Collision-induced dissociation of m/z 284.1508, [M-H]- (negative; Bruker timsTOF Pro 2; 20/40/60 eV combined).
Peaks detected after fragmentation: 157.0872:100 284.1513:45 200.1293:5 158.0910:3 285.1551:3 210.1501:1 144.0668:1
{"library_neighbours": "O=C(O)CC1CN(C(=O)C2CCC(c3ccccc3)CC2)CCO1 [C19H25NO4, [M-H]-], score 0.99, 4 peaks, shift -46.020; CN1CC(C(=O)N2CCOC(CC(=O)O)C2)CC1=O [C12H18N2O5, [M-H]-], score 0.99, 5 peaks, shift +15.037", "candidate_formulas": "C15H27NS2 (-1.5 ppm), C14H23NO5 (+1.6 ppm), C12H25F2NO2S (+2.3 ppm), C11H24FNO6 (-2.4 ppm), C15H19N5O (-3.1 ppm); 13 CHNOPSFCl formulas within 10 ppm", "formula": "C14H23NO5", "fragments": "200.1293 C10H18NO3-; 157.0872 C8H13O3-", "name": "2-[4-(2,4,5-trimethyloxolane-3-carbonyl)morpholin-2-yl]acetic acid", "smiles": "CC1OC(C)C(C(=O)N2CCOC(CC(=O)O)C2)C1C"}
